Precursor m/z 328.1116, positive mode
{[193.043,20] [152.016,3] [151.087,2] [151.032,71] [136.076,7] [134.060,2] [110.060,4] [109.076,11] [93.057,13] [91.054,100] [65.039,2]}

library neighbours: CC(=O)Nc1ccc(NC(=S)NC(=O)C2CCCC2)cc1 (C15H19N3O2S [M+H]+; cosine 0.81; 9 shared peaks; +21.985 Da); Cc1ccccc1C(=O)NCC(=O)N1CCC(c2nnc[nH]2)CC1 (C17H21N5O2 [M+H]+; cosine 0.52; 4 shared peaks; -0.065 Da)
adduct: [M+H]+
formula: C17H17N3O2S
diagnostic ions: 91.054 = benzyl/tropylium
smiles: CC(=O)Nc1cccc(NC(=S)NC(=O)Cc2ccccc2)c1
instrument: Orbitrap ID-X
collision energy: NCE 60
